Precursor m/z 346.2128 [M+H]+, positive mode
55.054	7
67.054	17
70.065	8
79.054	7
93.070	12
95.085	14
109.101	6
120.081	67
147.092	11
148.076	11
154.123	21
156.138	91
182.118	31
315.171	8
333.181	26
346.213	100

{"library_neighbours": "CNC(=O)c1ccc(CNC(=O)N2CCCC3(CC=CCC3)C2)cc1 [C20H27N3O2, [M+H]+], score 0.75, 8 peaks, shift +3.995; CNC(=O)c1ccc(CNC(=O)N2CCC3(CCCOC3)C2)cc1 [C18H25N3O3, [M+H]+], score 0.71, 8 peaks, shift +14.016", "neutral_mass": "345.2052", "formula": "C19H27N3O3", "fragments": "182.118 C10H16NO2+; 156.138 C9H18NO+; 154.123 C9H16NO+; 147.092 C9H11N2+; 120.081 C8H10N+; 95.085 C7H11+; 93.070 C7H9+; 67.054 C5H7+", "name": "N-{[4-(methylcarbamoyl)phenyl]methyl}-3-(oxan-4-yl)pyrrolidine-1-carboxamide", "smiles": "C1CC(C2CCOCC2)CN1C(=O)NCc1ccc(C(=O)NC)cc1", "instrument": "Orbitrap ID-X", "collision_energy": "stepped or merged NCE 15/20/30/60"}
